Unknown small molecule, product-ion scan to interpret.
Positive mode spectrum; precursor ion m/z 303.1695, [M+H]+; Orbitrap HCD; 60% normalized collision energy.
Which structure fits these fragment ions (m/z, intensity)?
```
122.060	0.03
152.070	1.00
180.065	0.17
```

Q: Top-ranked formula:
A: C17H22N2O3
Q: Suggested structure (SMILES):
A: COc1cn(CC(=O)NCC2CC3C=CC2C3)c(C)cc1=O
